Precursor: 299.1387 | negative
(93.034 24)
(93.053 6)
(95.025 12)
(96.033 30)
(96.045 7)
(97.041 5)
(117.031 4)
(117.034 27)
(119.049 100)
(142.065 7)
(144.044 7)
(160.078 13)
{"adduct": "[M-H]-", "formula": "C17H20N2O3", "smiles": "CC(NC(=O)NC1C=CC(CO)C1)c1cc2ccccc2o1", "instrument": "Bruker timsTOF Pro 2", "collision_energy": "60 eV", "ccs": "168.3"}
